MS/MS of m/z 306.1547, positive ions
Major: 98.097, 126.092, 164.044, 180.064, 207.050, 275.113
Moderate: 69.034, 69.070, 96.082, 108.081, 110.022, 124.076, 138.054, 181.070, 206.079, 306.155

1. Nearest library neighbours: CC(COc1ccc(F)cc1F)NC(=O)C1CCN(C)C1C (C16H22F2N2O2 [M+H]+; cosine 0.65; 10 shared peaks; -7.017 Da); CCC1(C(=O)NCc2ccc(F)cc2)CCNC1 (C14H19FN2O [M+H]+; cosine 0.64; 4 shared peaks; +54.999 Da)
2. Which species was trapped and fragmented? [M+H]+
3. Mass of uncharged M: 305.1463
4. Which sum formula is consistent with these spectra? C12H18F3N5O
5. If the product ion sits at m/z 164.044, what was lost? C7H14N2O
6. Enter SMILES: CC1C(C(=O)NCC(n2cncn2)C(F)(F)F)CCN1C
7. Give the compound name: rac-(2R,3R)-1,2-dimethyl-N-[3,3,3-trifluoro-2-(1H-1,2,4-triazol-1-yl)propyl]pyrrolidine-3-carboxamide
8. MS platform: Bruker timsTOF Pro 2
9. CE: 40 eV
